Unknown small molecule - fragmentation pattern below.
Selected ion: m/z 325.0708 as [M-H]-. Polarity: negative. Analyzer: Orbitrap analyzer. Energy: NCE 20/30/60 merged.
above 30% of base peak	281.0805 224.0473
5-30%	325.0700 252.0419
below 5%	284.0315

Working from [M-H]-: M = 325.0708 + 1.0073 = 326.0781 Da.
Formula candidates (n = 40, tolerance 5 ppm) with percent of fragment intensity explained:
C12H15N4O5P +0.2 ppm, 100%
C13H15ClN4O4 -0.3 ppm, 100%
C10H18N2O8S -1.0 ppm, 100%
C10H15F5O6 -2.5 ppm, 100%
C18H14O6 -2.9 ppm, 100%
Result: C18H14O6 (-2.9 ppm, RDBE 12). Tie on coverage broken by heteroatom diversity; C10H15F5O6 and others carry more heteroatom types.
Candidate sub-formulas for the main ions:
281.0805 C17H13O4-, loss of carbon dioxide (CO2)
252.0419 C15H8O4-, loss of C3H5O2
224.0473 C14H8O3-, loss of C4H5O3
Annotation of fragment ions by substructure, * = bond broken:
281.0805 *c1cc2c(c(O)c1CCC)C(=O)c1c(O)cccc1C2=O
252.0419 *Cc1c(*)cc2c(c1O)C(=O)c1c(O)cccc1C2=O
In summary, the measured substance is CCCc1c(C(=O)O)cc2c(c1O)C(=O)c1c(O)cccc1C2=O, of composition C18H14O6.
Isomeric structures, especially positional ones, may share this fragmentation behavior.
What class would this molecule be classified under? Anthracenecarboxylic acids and derivatives
